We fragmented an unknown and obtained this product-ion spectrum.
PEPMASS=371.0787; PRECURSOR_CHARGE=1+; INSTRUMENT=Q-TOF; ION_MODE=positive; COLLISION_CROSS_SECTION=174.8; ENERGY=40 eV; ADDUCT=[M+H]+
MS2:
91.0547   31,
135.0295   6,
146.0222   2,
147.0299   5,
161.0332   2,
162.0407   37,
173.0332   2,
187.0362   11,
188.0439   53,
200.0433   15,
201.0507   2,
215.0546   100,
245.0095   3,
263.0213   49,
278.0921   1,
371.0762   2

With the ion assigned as [M+H]+, the free molecule has mass 371.0787 - 1.0073 = 370.0714.
165 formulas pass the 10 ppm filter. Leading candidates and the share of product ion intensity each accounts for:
C17H11FN4O5 +0.2 ppm, 100%
C14H16Cl2N6O2 +0.7 ppm, 100%
C15H13F3N4O2S +0.8 ppm, 100%
Both C15H13F3N4O2S and C17H11FN4O5 account for the product ions equally. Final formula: C15H13F3N4O2S (+0.8 ppm, RDBE 10).
Subformula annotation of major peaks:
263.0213 C8H6F3N4OS+, loss of C7H8O
215.0546 C8H6F3N4+, loss of C7H8O2S
200.0433 C8H5F3N3+, loss of C7H9NO2S
188.0439 C7H5F3N3+, loss of C8H9NO2S
91.0547 C7H7+, loss of C8H7F3N4O2S; benzyl/tropylium
Likely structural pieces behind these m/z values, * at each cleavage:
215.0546 *NCc1nnc2ccc(C(F)(F)F)cn12
200.0433 *Cc1nnc2ccc(C(F)(F)F)cn12
188.0439 *c1nnc2ccc(C(F)(F)F)cn12
91.0547 *Cc1ccccc1
Everything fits O=S(=O)(Cc1ccccc1)NCc1nnc2ccc(C(F)(F)F)cn12, a C15H13F3N4O2S molecule.
